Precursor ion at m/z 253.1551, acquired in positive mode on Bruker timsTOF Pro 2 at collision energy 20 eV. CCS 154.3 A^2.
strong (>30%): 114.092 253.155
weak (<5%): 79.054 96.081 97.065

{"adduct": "[M+H]+", "candidate_formulas": "C13H20N2O3 (+1.7 ppm), C11H22F2N2S (+2.6 ppm), C10H21FN2O4 (-2.8 ppm), C13H23ClF2 (+8.7 ppm), C13H20F4 (-9.1 ppm); 10 CHNOPSFCl formulas within 10 ppm", "formula": "C13H20N2O3", "smiles": "O=C(NC1CC2CCC1O2)NC1CC2CCC1O2", "name": "1,3-bis({7-oxabicyclo[2.2.1]heptan-2-yl})urea"}
